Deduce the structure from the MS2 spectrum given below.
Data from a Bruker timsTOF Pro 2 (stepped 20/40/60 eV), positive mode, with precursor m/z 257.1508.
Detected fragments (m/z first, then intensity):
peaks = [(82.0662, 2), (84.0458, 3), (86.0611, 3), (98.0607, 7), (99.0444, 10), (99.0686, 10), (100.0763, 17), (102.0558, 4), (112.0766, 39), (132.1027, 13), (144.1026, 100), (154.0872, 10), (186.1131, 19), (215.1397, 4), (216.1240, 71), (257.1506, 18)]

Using [M+H]+, the arithmetic 257.1508 - 1.0073 gives 256.1435 Da for M.
Mass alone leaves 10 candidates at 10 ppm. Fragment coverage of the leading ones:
C12H20N2O4 +4.7 ppm, 100%
C10H17FN6O -4.9 ppm, 61%
C10H22F2N2OS +5.6 ppm, 40%
C7H18F2N6O2 -9.4 ppm, 50%
The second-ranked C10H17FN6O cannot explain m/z 132.1027, whereas C12H20N2O4 assigns it as C6H14NO2+.
Top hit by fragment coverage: C12H20N2O4 [+4.7 ppm, RDBE 4]
Subformula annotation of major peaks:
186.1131 C9H16NO3+, loss of C3H5NO
154.0872 C8H12NO2+, loss of C4H9NO2
144.1026 C7H14NO2+, loss of C5H7NO2
132.1027 C6H14NO2+, loss of C6H7NO2
112.0766 C6H10NO+, loss of C6H11NO3
100.0763 C5H10NO+, loss of C7H11NO3; methylene-morpholinium
99.0686 C5H9NO+, loss of C7H12NO3
Fragment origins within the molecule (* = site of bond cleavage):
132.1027 *N1CCOC(COC)C1
100.0763 *C1CN(C(C)=O)C1
99.0686 *C1CN(C(C)=O)C1
Our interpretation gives 1-{3-[2-(methoxymethyl)morpholine-4-carbonyl]azetidin-1-yl}ethan-1-one (C12H20N2O4): COCC1CN(C(=O)C2CN(C(C)=O)C2)CCO1
